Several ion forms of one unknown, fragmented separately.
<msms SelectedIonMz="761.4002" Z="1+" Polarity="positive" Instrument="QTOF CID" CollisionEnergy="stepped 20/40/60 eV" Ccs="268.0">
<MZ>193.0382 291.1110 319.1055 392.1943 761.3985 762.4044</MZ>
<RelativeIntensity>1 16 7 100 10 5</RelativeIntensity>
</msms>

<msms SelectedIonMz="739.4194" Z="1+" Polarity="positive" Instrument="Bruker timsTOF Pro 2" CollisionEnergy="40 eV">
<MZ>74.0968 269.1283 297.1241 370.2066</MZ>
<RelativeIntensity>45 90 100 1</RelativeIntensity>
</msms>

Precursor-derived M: 369.2055 from 761.4002 as [2M+Na]+, 369.2061 from 739.4194 as [2M+H]+.
FORMULA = C21H27N3O3
FRAGMENTS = from the [2M+Na]+ precursor, 392.1943 C21H27N3NaO3+; 319.1055 C17H16N2NaO3+; 291.1110 C16H16N2NaO2+
SMILES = CCN(CC)C(=O)C1(NC(=O)c2cc3ccccc3c(=O)[nH]2)CCCCC1
